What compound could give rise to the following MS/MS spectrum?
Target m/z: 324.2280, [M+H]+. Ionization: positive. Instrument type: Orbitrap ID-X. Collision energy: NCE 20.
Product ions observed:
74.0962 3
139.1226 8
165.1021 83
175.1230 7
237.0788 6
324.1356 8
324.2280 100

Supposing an [M+H]+ ion, M works out to 324.2280 - 1.0073 = 323.2207 Da.
8 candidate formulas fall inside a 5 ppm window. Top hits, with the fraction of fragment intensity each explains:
C15H31F2N3S +0.1 ppm, 11%
C17H29N3O3 -0.5 ppm, 95%
C10H29N9OS -2.6 ppm, 11%
C10H26FN9O2 +4.3 ppm, 17%
best_formula=C17H29N3O3 ppm_error=-0.5 rdbe=5
Interpreting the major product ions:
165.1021 C9H13N2O+, loss of C8H17NO2
139.1226 C8H15N2+, loss of C9H15NO3
Structural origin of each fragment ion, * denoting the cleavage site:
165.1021 *C(=O)c1c(C)nn(CCC)c1C
139.1226 *c1c(C)nn(CCC)c1C
Formula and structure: C17H29N3O3; CCCn1nc(C)c(C(=O)NCC(CC)(CC)C(=O)OC)c1C
